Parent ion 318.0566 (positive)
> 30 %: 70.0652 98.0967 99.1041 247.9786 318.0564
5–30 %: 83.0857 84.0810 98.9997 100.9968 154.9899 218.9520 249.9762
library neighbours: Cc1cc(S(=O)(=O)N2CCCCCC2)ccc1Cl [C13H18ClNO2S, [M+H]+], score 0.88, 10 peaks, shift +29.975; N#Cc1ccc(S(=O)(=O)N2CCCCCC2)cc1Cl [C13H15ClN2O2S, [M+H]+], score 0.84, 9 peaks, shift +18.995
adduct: [M+H]+
formula: C13H16ClNO4S
fragments: 247.9786 C8H7ClNO4S+; 218.9520 C7H4ClO4S+; 154.9899 C7H4ClO2+; 99.1041 C6H13N+; 98.0967 C6H12N+; 84.0810 C5H10N+; 83.0857 C6H11+; 70.0652 C4H8N+
groups: carboxylic acid, sulfonamide, benzene ring, aryl chloride
smiles: O=C(O)c1ccc(Cl)c(S(=O)(=O)N2CCCCCC2)c1
instrument: Bruker timsTOF Pro 2
collision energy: stepped 20/40/60 eV
ccs: 164.2
